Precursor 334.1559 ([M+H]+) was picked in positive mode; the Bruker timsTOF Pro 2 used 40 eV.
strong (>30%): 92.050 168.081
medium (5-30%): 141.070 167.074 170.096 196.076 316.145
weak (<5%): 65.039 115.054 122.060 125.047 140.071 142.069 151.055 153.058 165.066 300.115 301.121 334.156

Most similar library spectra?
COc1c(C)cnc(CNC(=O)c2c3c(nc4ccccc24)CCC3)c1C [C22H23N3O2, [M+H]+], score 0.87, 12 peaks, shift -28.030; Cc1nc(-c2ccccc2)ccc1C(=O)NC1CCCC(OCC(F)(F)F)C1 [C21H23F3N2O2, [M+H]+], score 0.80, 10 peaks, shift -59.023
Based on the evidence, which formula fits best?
C20H19N3O2
Peak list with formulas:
316.145 C20H18N3O+, 196.076 C13H10NO+, 170.096 C12H12N+, 168.081 C12H10N+, 167.074 C12H9N+, 153.058 C11H7N+, 122.060 C7H8NO+, 92.050 C6H6N+
Losses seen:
H2O (water) to 316.145
Functional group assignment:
amide; methoxy; benzene ring; pyridine
What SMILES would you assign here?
COc1ccc(C)nc1NC(=O)c1cncc(-c2ccc(C)cc2)c1
